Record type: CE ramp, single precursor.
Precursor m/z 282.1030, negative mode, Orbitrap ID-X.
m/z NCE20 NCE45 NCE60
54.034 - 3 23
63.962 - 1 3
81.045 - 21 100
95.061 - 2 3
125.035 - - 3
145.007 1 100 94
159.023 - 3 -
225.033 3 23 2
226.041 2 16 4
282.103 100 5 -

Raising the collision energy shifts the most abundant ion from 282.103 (C11H16N5O2S-) to 81.045 (C4H5N2-).
Q: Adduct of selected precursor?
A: [M-H]-
Q: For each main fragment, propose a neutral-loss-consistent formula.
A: 226.041 C7H8N5O2S-, 225.033 C7H7N5O2S-, 145.007 C4H5N2O2S-, 81.045 C4H5N2-
Q: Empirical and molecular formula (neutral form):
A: C11H17N5O2S
Q: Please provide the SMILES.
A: Cn1nccc1S(=O)(=O)Nc1cnn(C(C)(C)C)c1
